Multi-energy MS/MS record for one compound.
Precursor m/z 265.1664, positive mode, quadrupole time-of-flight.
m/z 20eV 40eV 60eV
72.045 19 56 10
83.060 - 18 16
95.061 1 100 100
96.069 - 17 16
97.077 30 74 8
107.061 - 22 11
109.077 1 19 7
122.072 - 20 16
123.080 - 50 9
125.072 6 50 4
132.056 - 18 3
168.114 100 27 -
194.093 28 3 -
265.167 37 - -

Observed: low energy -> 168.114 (C8H14N3O+) base peak; high energy -> 95.061 (C5H7N2+) base peak.
{"adduct": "[M+H]+", "fragments": "194.093 C9H12N3O2+, 168.114 C8H14N3O+, 132.056 C7H6N3+, 125.072 C6H9N2O+, 122.072 C6H8N3+, 109.077 C6H9N2+, 107.061 C6H7N2+, 97.077 C5H9N2+", "formula": "C13H20N4O2", "smiles": "C=C(C)CNC(=O)N1CCOC(c2ccnn2C)C1"}
